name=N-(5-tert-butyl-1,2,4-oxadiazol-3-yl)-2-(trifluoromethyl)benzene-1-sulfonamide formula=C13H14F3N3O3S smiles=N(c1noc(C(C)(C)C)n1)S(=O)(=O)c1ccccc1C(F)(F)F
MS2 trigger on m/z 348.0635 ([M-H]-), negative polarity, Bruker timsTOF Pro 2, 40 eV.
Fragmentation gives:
248.997 : 6, 208.989 : 10 <C7H4F3O2S->, 145.027 : 100 <C7H4F3->
Collision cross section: 172.6
